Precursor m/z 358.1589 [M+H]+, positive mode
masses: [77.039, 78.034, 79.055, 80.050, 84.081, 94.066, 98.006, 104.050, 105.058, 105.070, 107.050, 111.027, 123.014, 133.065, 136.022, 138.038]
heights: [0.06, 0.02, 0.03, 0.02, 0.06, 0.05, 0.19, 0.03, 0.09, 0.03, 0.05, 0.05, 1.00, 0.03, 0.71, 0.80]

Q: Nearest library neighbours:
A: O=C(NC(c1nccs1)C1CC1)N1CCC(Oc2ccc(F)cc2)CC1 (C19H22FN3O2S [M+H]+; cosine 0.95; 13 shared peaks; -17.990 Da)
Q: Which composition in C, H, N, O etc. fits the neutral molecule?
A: C19H23N3O2S
Q: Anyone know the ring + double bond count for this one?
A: 10
Q: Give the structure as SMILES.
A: O=C(NC(c1nccs1)C1CC1)N1CCC(Oc2ccccc2)CC1
Q: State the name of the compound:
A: N-[cyclopropyl(1,3-thiazol-2-yl)methyl]-4-phenoxypiperidine-1-carboxamide
Q: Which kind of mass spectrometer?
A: Bruker timsTOF Pro 2
Q: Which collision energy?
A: 60 eV
Q: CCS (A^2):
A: 190.5
